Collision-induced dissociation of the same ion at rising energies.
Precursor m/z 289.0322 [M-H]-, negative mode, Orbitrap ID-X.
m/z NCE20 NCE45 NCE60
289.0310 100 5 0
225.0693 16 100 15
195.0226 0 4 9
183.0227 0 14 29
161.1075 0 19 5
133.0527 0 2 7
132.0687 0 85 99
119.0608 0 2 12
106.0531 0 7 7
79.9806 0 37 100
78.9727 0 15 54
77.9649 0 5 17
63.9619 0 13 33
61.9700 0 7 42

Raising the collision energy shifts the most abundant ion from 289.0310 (C10H13N2O4S2-) to 79.9806 (H2NO2S-).
Question: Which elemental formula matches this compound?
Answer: C10H14N2O4S2
Question: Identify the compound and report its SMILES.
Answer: NS(=O)(=O)c1ccc(N2CCCCS2(=O)=O)cc1
Question: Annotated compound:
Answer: sultiame
